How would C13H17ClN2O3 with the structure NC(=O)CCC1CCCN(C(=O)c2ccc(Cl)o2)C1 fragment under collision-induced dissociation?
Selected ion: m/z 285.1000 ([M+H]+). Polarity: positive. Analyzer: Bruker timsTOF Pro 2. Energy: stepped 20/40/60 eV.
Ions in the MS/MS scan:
x 72.984; rel 7; ann C3H2Cl+ / x 100.979; rel 3; ann C4H2ClO+ / x 128.974; rel 100; ann C5H2ClO2+ / x 183.113; rel 3; ann C9H15N2O2+ / x 224.048; rel 11; ann C11H11ClNO2+ / x 268.074; rel 40; ann C13H15ClNO3+ / x 285.101; rel 8; ann C13H18ClN2O3+
CCS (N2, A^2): 159.8
